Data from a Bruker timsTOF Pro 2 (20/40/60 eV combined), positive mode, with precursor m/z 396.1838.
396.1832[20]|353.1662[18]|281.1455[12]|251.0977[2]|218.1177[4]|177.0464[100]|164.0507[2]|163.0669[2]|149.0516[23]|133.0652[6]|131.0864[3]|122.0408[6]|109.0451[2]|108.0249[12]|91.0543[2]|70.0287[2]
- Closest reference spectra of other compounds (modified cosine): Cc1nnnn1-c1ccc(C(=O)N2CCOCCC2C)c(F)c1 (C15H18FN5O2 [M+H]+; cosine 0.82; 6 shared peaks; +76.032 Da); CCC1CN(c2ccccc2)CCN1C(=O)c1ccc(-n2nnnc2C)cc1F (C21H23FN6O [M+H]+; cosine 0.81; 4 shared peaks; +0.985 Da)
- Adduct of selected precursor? [M+H]+
- Proposed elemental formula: C21H22FN5O2
- Main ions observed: 133.0652 C9H9O+; 122.0408 C7H5FN+; 108.0249 C6H3FN+
- What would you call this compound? 2-(4-ethylphenyl)-4-[2-fluoro-4-(5-methyl-1H-1,2,3,4-tetrazol-1-yl)benzoyl]morpholine
- In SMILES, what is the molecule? CCc1ccc(C2CN(C(=O)c3ccc(-n4nnnc4C)cc3F)CCO2)cc1
